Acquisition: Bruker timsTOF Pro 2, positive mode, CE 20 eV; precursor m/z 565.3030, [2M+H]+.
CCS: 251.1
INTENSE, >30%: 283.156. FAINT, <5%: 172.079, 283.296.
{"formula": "C16H18N4O", "smiles": "CCc1cc(NC(=O)Cc2cn(C)c3ccccc23)[nH]n1", "name": "N-(3-ethyl-1H-pyrazol-5-yl)-2-(1-methyl-1H-indol-3-yl)acetamide"}
